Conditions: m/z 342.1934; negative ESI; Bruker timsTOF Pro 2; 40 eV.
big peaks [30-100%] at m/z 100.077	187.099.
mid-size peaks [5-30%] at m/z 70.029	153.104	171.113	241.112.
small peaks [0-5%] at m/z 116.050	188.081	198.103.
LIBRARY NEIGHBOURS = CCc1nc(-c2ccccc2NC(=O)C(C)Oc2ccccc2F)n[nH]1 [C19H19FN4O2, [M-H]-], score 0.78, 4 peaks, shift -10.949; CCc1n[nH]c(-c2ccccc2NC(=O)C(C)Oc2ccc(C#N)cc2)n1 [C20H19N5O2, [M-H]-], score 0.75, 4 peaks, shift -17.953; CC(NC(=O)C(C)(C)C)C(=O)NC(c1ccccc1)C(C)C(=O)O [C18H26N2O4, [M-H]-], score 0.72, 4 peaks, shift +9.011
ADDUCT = [M-H]-
FORMULA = C18H25N5O2
FRAGMENTS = 187.099 C10H11N4-; 171.113 C8H15N2O2-; 153.104 C8H13N2O-; 100.077 C5H10NO-; 70.029 C3H4NO-
SMILES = Cc1nc(C(NC(=O)CCNC(=O)C(C)(C)C)c2ccccc2)n[nH]1
